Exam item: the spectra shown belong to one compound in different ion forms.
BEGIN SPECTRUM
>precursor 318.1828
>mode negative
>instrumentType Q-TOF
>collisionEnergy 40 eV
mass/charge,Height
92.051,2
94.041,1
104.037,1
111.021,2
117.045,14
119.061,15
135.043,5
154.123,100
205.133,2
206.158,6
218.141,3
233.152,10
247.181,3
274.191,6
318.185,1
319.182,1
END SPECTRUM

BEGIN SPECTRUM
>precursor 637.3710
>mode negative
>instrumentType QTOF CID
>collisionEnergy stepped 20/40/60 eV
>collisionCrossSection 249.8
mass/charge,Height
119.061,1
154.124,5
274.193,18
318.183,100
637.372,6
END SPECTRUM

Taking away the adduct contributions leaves 319.1901 from 318.1828 as [M-H]-, 319.1891 from 637.3710 as [2M-H]-.
{"formula": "C17H25N3O3", "fragments": "from the [2M-H]- precursor, 318.183 C17H24N3O3-; 274.193 C16H24N3O-; 154.124 C9H16NO-", "smiles": "CC(C)(C(=O)NC1CCCn2nc(C(=O)O)cc21)C1CCCC1"}
